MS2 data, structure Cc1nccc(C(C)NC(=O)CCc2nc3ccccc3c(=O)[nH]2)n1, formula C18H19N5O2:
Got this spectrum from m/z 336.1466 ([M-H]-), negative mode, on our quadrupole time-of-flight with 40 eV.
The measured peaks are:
- 30-100%: 171.0565 [C10H7N2O-] 199.0511 [C11H7N2O2-]
- 5-30%: 173.0725 [C10H9N2O-] 159.0562 [C9H7N2O-] 158.0493
- 0-5%: 336.1463 [C18H18N5O2-] 144.0326
